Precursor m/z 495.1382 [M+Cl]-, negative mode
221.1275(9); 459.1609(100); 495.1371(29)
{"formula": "C23H29ClN4O2S", "groups": "amide, pyridine, thiophene, aryl chloride", "smiles": "Cc1ncc(Cl)cc1NCc1ccc(C(=O)NC(CC2CCCC2)C(=O)NC2CC2)s1", "instrument": "Orbitrap ID-X", "collision_energy": "NCE 15"}
